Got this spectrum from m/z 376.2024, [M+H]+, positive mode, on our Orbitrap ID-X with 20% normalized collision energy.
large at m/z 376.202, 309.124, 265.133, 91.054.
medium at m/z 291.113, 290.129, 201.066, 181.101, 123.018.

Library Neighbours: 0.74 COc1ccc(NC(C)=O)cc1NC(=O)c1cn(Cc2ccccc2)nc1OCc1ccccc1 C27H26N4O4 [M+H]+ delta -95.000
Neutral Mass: 375.1947
Formula: C23H25N3O2
Fragments: 291.113 C18H15N2O2+, 290.129 C18H16N3O+, 265.133 C17H17N2O+, 201.066 C11H9N2O2+, 91.054 C7H7+
Groups: amide; benzene ring; pyrazole
Smiles: O=C(NC1CCCC1)c1cn(Cc2ccccc2)nc1OCc1ccccc1
Name: 1-benzyl-3-(benzyloxy)-N-cyclopentyl-1H-pyrazole-4-carboxamide
